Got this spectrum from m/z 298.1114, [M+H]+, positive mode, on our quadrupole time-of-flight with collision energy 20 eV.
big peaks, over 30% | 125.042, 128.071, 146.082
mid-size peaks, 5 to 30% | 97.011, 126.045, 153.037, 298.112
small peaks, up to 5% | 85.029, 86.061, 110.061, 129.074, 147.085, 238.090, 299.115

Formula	C14H19NO4S
Smiles	CC(Cc1cccs1)C(=O)N1CCOC(CC(=O)O)C1
Name	2-{4-[2-methyl-3-(thiophen-2-yl)propanoyl]morpholin-2-yl}acetic acid
